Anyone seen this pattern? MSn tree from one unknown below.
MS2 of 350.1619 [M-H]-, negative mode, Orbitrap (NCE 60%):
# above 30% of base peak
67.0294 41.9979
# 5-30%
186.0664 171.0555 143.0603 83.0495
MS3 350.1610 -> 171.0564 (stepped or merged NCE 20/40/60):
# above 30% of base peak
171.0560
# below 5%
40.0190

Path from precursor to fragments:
C19H20N5O2- -(C9H13N3O)-> C10H7N2O-
- Formula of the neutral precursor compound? C19H21N5O2
- Structural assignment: O=C(NC1CC(Cn2cccn2)CC1O)c1cccc(-c2ccn[nH]2)c1
